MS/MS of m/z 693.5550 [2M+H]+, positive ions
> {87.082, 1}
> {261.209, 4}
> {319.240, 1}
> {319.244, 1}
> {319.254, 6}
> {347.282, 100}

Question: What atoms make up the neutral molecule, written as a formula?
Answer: C20H34N4O
Question: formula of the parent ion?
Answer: C40H69N8O2+
Question: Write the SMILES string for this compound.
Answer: CCC(Cn1c(C2CCC2)nnc1N1CCC(C)C2(CCC2)C1)OC
Question: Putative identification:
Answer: 6-[5-cyclobutyl-4-(2-methoxybutyl)-4H-1,2,4-triazol-3-yl]-9-methyl-6-azaspiro[3.5]nonane
Question: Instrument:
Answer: Bruker timsTOF Pro 2
Question: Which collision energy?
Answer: 60 eV
Question: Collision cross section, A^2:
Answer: 277.9
